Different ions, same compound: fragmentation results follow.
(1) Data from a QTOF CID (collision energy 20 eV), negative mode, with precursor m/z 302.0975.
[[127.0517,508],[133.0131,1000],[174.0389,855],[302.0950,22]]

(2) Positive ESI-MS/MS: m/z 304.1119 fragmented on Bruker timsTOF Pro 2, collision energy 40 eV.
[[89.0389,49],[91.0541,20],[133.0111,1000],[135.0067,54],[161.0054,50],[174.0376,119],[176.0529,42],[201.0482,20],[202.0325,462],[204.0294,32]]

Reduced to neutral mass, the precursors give 303.1048 from 302.0975 as [M-H]-, 303.1046 from 304.1119 as [M+H]+.
{"formula": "C15H17N3O2S", "fragments": "from the [M-H]- precursor, 174.0389 C10H8NS-; 127.0517 C5H7N2O2-", "smiles": "CC(=O)NCCNC(=O)c1sc(C)nc1-c1ccccc1"}
